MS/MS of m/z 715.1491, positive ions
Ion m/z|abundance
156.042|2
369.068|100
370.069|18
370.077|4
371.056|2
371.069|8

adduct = [2M+Na]+
neutral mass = 346.0787
formula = C17H15FN2O3S
groups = methoxy; thioether; benzene ring; aryl fluoride
smiles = COc1ccc(-c2nnc(SCCOc3ccc(F)cc3)o2)cc1
name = 2-{[2-(4-fluorophenoxy)ethyl]sulfanyl}-5-(4-methoxyphenyl)-1,3,4-oxadiazole
instrument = Bruker timsTOF Pro 2
collision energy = 40 eV
ccs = 257.8
